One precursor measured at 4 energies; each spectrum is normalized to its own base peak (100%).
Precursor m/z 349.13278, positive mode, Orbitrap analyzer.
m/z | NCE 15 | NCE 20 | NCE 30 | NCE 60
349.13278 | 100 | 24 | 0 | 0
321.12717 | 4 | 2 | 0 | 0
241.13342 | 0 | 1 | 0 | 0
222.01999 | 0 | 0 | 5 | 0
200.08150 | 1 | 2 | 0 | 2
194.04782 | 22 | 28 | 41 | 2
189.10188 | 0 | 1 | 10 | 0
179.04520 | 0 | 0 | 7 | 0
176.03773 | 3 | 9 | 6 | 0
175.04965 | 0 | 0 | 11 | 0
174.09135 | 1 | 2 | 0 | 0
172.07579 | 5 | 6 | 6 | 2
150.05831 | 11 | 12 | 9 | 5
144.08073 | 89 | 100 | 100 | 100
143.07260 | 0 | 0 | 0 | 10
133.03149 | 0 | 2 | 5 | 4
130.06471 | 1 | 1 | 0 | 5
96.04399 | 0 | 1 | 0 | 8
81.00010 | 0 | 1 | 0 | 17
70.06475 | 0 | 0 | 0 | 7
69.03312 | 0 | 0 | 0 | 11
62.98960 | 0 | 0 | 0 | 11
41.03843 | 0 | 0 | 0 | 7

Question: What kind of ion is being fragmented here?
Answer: [M+H]+
Question: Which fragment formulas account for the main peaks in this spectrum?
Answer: 150.05831 C5H12NO2S+; 81.00010 CH5O2S+; 69.03312 C4H5O+; 62.98960 CH3OS+
Question: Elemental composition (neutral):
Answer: C16H20N4O3S
Question: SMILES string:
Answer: Cc1c(CC(=O)N2CCC(S(C)(=O)=O)C2)nnn1-c1ccccc1
